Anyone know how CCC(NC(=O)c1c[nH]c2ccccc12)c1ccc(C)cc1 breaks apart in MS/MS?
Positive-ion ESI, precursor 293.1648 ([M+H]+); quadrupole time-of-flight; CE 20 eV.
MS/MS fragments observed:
+++ above 30% of base peak | 105.070 [C8H9+], 133.102 [C10H13+], 161.071 [C9H9N2O+]
++ 5-30% | 118.066 [C8H8N+], 144.045 [C9H6NO+], 293.165 [C19H21N2O+]
